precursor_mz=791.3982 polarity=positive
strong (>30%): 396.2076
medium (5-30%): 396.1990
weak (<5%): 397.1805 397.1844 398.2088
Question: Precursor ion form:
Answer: [2M+H]+
Question: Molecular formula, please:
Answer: C21H25N5O3
Question: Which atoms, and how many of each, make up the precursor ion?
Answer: C42H51N10O6+
Question: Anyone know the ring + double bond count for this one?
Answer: 12
Question: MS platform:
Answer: Bruker timsTOF Pro 2
Question: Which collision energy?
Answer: 20 eV
Question: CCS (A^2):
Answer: 288.4
